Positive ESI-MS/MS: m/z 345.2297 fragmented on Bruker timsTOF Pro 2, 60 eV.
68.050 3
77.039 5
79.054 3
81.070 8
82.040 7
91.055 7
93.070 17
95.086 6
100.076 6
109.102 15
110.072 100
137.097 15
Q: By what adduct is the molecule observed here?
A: [M+H]+
Q: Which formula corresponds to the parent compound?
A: C19H28N4O2
Q: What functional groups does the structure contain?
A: amide, methoxy, pyrrolidine
Q: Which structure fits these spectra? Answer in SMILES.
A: COC1CC(c2nnc3n2CCC3)N(C(=O)C=C2CCC(C)CC2)C1
